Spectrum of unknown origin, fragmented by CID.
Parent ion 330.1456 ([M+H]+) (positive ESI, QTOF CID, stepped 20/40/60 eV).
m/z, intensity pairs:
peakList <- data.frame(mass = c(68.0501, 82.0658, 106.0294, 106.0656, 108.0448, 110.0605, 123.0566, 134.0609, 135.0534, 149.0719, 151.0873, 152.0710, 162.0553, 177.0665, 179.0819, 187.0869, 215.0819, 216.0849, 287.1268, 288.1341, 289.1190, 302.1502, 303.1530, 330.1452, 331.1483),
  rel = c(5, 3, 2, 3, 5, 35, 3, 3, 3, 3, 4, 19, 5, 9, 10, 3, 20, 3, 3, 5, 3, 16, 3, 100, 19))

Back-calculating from [M+H]+, 330.1456 - 1.0073 yields a neutral mass of 329.1383 Da.
Formula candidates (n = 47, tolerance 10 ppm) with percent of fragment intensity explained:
C10H19N9O2S +0.2 ppm, 87%
C17H19N3O4 +2.3 ppm, 87%
C12H20ClN7O2 +4.9 ppm, 85%
C11H20N7O3P +5.5 ppm, 88%
C10H16FN9O3 +7.0 ppm, 88%
Result: C17H19N3O4 (+2.3 ppm, RDBE 10). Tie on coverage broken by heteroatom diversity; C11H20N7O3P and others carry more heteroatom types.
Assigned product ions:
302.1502 C16H20N3O3+, loss of carbon monoxide (CO)
288.1341 C15H18N3O3+, loss of C2H2O
215.0819 C12H11N2O2+, loss of C5H9NO2
179.0819 C9H11N2O2+, loss of C8H9NO2
177.0665 C9H9N2O2+, loss of C8H11NO2
152.0710 C8H10NO2+, loss of C9H10N2O2
110.0605 C6H8NO+, loss of C11H12N2O3
108.0448 C6H6NO+, loss of C11H14N2O3
68.0501 C4H6N+, loss of C13H14N2O4
These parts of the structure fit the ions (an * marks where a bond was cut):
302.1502 *Nc1cc(NC(=O)CCc2c(C)noc2C)ccc1OC(*)C
288.1341 *C(=O)Nc1cc(NC(=O)CCc2c(C)noc2C)ccc1*
179.0819 *Nc1ccc2c(c1)NC(=O)C(C)O2
177.0665 *Nc1ccc2c(c1)NC(=O)C(C)O2
Assigned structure Cc1noc(C)c1CCC(=O)Nc1ccc2c(c1)NC(=O)C(C)O2; molecular formula C17H19N3O4.
